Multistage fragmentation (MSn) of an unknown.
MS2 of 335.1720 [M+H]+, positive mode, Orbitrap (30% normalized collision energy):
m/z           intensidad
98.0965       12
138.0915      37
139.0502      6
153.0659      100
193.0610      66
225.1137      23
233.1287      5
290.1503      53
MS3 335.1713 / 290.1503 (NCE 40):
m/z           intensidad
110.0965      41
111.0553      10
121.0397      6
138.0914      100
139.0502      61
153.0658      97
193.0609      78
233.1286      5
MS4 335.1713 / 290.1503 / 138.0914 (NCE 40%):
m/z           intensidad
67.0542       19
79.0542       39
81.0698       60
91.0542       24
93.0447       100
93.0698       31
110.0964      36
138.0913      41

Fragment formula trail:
C16H23N4O4+, minus CH3NO gives C15H20N3O3+, minus C7H8N2O2 gives C8H12NO+
formula: C16H22N4O4
smiles: COC(=O)c1cccc(NC(=O)CNC2(C(N)=O)CCCCC2)n1
